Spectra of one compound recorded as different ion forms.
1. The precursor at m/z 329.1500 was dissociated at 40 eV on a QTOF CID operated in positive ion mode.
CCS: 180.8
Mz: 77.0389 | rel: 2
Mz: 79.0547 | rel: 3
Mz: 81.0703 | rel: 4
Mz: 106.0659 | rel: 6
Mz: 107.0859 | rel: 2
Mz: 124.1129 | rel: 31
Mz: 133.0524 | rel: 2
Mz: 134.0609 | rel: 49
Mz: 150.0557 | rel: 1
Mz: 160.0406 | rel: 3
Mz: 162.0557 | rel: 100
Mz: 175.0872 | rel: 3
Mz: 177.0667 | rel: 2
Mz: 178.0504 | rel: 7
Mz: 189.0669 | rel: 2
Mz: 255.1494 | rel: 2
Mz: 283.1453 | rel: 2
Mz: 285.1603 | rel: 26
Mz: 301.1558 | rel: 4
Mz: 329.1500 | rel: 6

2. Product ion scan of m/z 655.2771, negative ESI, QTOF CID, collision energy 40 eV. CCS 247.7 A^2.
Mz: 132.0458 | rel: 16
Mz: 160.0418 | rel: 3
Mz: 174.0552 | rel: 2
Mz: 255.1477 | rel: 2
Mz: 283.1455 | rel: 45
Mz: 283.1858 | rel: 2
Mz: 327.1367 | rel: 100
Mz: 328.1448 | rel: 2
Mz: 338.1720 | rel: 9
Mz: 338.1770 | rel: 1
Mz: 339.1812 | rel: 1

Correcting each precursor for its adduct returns 328.1427 from 329.1500 as [M+H]+; 328.1422 from 655.2771 as [2M-H]-.
formula	C18H20N2O4
fragments	from the [M+H]+ precursor, 285.1603 C17H21N2O2+, 162.0557 C9H8NO2+, 134.0609 C8H8NO+, 124.1129 C8H14N+, 106.0659 C7H8N+
smiles	Cc1ccc2oc(C(=O)N3C(C(=O)O)CC4CCCCC43)cc2n1
